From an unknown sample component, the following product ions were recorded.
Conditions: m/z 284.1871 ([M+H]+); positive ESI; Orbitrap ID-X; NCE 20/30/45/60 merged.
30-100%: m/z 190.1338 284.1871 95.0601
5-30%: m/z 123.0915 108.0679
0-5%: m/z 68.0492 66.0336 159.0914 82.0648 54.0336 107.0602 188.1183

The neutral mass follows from [M+H]+ as 284.1871 - 1.0073 = 283.1798 Da.
4 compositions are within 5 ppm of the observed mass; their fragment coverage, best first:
C16H21N5 +0.5 ppm, 100%
C13H22FN5O -3.6 ppm, 98%
C12H26FNO5 +1.1 ppm, 0%
C8H25N7O2S +2.8 ppm, 0%
Fragment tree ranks C16H21N5 first (+0.5 ppm, RDBE 9).
Fragment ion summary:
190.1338 C11H16N3+, loss of C5H6N2
108.0679 C6H8N2+, loss of C10H14N3
95.0601 C5H7N2+, loss of C11H15N3
Fragment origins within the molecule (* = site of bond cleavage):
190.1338 *N(C)c1nc(C2CC2)nc2c1CCC2
95.0601 *Cc1cn[nH]c1C
All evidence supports C16H21N5 with the connectivity Cc1[nH]ncc1CN(C)c1nc(C2CC2)nc2c1CCC2.
